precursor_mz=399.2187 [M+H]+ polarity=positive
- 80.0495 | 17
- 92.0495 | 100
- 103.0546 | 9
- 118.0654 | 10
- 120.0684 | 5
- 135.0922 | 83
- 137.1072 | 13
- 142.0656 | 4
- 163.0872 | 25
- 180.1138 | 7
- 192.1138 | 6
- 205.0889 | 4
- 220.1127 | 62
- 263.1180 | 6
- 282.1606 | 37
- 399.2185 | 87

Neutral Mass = 398.2107
Candidate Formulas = C25H26N4O (+1.9 ppm), C19H33F3O3S (+2.9 ppm), C19H28F2N4O3 (-3.8 ppm), C16H34N2O7S (+6.9 ppm), C19H37ClFO3P (-9.7 ppm); 69 CHNOPSFCl formulas within 10 ppm
Formula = C25H26N4O
Smiles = CCN(Cc1ccncc1)C(=O)NCC(c1ccccc1)c1c[nH]c2ccccc12
Instrument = Bruker timsTOF Pro 2
Collision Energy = 20/40/60 eV combined
Ccs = 196.4
